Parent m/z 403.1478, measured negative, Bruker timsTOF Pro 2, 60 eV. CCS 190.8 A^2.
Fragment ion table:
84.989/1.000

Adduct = [M+HCOO]-
Neutral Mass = 358.1504
Formula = C17H21F3N2O3
Smiles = O=C(NC1CCCC1N1CCC(O)C1)c1cccc(OC(F)(F)F)c1
